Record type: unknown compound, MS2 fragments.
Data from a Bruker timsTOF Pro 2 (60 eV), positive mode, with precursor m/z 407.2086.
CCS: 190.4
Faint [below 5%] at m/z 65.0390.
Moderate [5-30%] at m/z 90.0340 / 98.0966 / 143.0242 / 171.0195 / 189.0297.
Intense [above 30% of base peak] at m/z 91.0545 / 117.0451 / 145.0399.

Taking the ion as [M+H]+, the neutral mass is 407.2086 - 1.0073 = 406.2013 Da.
Within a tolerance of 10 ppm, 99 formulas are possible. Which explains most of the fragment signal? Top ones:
C16H26N10OS +0.4 ppm, 100%
C20H27FN4O4 -0.8 ppm, 100%
C21H31N2O4P -2.0 ppm, 100%
C23H26N4O3 +2.1 ppm, 100%
C22H31ClN2O3 -2.5 ppm, 97%
Coverage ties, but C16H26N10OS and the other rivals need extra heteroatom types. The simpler C23H26N4O3 is right (+2.1 ppm; RDBE 13).
Fragment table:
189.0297 C9H5N2O3+, loss of C14H22N2
171.0195 C9H3N2O2+, loss of C14H24N2O
145.0399 C8H5N2O+, loss of C15H22N2O2
143.0242 C8H3N2O+, loss of C15H24N2O2
117.0451 C7H5N2+, loss of C16H22N2O3
98.0966 C6H12N+, loss of C17H15N3O3
91.0545 C7H7+, loss of C16H20N4O3; benzyl/tropylium
90.0340 C6H4N+, loss of C17H23N3O3
The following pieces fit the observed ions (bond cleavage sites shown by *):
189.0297 *C(=O)c1ccc2[nH]nc(C(=O)O)c2c1
171.0195 *C(=O)c1ccc2[nH]nc(C(*)=O)c2c1
117.0451 *c1ccc2[nH]nc(*)c2c1
98.0966 *CC1CCN(*)CC1
So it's CN(Cc1ccccc1)CC1CCN(C(=O)c2ccc3[nH]nc(C(=O)O)c3c2)CC1, which fits C23H26N4O3.
